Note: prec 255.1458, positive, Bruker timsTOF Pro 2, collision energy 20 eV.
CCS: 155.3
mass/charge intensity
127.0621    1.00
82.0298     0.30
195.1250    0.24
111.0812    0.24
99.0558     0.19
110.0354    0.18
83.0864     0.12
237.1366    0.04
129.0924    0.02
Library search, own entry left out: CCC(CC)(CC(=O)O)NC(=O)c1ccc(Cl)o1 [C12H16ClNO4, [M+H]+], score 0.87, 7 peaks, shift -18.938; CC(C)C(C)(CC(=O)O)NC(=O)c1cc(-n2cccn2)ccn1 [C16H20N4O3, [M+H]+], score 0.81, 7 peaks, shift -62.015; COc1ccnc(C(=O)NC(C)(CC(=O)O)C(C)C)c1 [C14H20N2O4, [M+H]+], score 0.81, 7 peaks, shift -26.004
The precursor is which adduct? [M+H]+
Elemental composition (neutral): C11H18N4O3
Main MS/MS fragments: 195.1250 C9H15N4O+, 127.0621 C4H7N4O+, 111.0812 C7H11O+, 110.0354 C4H4N3O+, 83.0864 C6H11+
Connectivity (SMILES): CCC(CC)(CC(=O)O)NC(=O)c1cn(C)nn1
